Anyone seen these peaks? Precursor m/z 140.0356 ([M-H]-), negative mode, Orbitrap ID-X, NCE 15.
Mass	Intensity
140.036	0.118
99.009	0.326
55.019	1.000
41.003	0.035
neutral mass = 141.0426
formula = C6H7NO3
fragments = 41.003 C2HO-
smiles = Cc1nocc1CC(=O)O
